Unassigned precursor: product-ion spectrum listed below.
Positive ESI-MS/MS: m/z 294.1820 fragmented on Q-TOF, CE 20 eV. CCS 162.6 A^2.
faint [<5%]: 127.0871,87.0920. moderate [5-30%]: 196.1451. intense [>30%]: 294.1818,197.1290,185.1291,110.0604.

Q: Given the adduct [M+H]+, what is the neutral mass? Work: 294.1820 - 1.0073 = 293.1747 Da.
Got 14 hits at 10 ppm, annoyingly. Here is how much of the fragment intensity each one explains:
C8H23N9OS +0.3 ppm, 100%
C15H23N3O3 +2.7 ppm, 100%
C9H24N7O2P +6.2 ppm, 100%
Tie-break: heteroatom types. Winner C15H23N3O3 (+2.7 ppm, RDBE 6); runner-up C8H23N9OS needs more element kinds.
Annotated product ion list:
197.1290 C10H17N2O2+, loss of C5H7NO
196.1451 C10H18N3O+, loss of C5H6O2
185.1291 C9H17N2O2+, loss of C6H7NO
127.0871 C6H11N2O+, loss of C9H13NO2
110.0604 C6H8NO+, loss of C9H16N2O2
Formula C15H23N3O3 - structure Cc1nc(CN2CCN(C(=O)C3CCOC3)CC2)oc1C.
Heads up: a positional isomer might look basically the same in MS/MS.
